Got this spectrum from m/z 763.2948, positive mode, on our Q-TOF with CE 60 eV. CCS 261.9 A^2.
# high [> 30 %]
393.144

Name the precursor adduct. [2M+Na]+
State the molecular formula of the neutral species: C20H22N2O5
